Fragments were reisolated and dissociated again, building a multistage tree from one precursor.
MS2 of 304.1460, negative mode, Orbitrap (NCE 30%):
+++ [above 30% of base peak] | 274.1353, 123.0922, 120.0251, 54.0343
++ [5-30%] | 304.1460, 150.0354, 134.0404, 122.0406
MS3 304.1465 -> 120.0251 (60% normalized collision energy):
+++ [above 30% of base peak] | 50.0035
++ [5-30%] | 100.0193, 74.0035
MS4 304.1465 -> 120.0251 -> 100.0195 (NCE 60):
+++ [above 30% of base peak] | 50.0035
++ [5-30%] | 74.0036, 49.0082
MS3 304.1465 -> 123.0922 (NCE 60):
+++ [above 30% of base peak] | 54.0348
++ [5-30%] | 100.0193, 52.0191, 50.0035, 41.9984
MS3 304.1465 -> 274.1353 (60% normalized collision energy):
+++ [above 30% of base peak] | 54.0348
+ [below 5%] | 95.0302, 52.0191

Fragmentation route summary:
C16H19FN3O2- -(C9H16N2O2)-> C7H3FN- -(FH)-> C7H2N-
C16H19FN3O2- -(C9H8FNO2)-> C7H11N2-
C16H19FN3O2- -(CH2O)-> C15H17FN3O-
adduct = [M-H]-
formula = C16H20FN3O2
smiles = CC(C)c1cc(C(=O)NC(CO)c2ccc(F)cc2)n(C)n1
